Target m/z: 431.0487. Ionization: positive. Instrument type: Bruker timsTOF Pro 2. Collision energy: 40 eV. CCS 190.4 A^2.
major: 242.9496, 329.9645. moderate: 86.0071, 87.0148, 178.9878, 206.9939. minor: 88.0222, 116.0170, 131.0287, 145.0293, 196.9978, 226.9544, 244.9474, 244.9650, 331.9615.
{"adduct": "[M+H]+", "precursor_ion": "C15H19ClF3N2O3S2+", "fragments": "329.9645 C10H8ClF3NO2S2+, 88.0222 C3H6NS+", "formula": "C15H18ClF3N2O3S2", "groups": "amide; sulfonamide; thioether; benzene ring; trifluoromethyl; aryl chloride", "smiles": "CC(C)(C)NC(=O)C1CSCN1S(=O)(=O)c1ccc(Cl)c(C(F)(F)F)c1"}
